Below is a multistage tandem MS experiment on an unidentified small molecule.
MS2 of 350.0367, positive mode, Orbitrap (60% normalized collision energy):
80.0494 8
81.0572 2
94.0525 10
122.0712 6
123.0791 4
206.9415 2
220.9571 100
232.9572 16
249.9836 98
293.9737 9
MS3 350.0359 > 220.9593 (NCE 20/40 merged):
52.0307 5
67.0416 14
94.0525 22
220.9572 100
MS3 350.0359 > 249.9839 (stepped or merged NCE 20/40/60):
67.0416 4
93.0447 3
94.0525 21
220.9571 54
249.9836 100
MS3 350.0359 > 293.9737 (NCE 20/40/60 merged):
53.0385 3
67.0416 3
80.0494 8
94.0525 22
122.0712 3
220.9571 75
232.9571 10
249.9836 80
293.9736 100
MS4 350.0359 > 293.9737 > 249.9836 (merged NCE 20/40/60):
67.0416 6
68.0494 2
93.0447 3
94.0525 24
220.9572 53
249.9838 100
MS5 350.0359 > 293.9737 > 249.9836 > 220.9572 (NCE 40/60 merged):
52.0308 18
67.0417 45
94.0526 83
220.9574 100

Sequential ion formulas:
C11H17IN3O2+ -(C5H8O2)-> C6H9IN3+
C11H17IN3O2+ -(C4H8)-> C7H9IN3O2+ -(CO2)-> C6H9IN3+ -(CH3N)-> C5H6IN2+
Question: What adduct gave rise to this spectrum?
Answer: [M+H]+
Question: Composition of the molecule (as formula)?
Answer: C11H16IN3O2
Question: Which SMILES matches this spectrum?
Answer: CC(C)(C)OC(=O)N1CCc2nc(I)[nH]c2C1
